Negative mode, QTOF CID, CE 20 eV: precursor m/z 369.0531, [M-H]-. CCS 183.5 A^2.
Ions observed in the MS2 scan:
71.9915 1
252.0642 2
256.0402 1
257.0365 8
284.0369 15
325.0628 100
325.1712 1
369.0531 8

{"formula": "C16H13F3N2O3S", "smiles": "c1(CNC(=O)C2(c3cccc(C(F)(F)F)c3)CC2)nc(C(=O)O)cs1"}
